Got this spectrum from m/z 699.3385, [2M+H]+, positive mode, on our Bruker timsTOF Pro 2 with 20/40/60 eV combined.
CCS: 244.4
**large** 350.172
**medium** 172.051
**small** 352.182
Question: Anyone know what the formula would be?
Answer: C18H19N7O
Question: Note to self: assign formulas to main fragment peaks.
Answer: 350.172 C18H20N7O+, 172.051 C9H6N3O+
Question: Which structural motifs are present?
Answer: amide, pyridine, pyrazole
Question: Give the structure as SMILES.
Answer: O=C(c1ccc(-n2cccn2)nc1)N1CCCN(c2cccnn2)CC1
